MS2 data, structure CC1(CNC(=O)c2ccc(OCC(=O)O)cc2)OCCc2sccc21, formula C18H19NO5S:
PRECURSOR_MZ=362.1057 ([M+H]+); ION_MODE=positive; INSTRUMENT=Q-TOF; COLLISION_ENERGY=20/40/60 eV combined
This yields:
```text
93.0338; 0.07 <C6H5O+>
111.0269; 0.06 <C6H7S+>
121.0291; 0.52 <C7H5O2+>
149.0430; 0.08 <C9H9S+>
166.0694; 0.07 <C9H12NS+>
167.0533; 0.02 <C9H11OS+>
179.0347; 1.00 <C9H7O4+>
196.0612; 0.04 <C9H10NO4+>
362.1059; 0.17 <C18H20NO5S+>
```
CCS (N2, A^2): 185.4
